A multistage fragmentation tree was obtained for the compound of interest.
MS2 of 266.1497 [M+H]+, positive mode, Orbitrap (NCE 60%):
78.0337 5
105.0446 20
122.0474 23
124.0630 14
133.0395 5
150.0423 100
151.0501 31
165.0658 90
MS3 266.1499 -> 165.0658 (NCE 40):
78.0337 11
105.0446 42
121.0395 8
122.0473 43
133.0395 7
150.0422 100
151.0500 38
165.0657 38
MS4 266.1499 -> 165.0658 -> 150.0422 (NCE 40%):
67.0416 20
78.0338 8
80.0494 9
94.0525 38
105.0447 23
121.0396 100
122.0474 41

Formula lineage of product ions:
C13H20N3O3+ -(C5H11NO)-> C8H9N2O2+ -(CH3)-> C7H6N2O2+
Question: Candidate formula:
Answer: C13H19N3O3
Question: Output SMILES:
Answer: O=C(NCC1CCCO1)Nc1ccc(OC)nc1C
